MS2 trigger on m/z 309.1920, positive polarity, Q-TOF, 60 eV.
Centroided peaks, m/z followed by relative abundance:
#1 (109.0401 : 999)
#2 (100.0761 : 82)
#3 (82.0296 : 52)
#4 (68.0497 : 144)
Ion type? [M+H]+
Theoretical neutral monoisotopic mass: 308.1848
Possible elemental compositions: C15H24N4O3 (-0.4 ppm), C14H28O7 (+4.0 ppm), C11H20N10O (+8.3 ppm); 16 CHNOPSFCl formulas within 10 ppm
Identify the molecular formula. C15H24N4O3
Determine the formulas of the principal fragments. 109.0401 C5H5N2O+; 100.0761 C5H10NO+; 82.0296 C4H4NO+; 68.0497 C4H6N+
SMILES: COC1CC(C(N)=O)N(C(=O)c2cn(C(C)(C)C)nc2C)C1
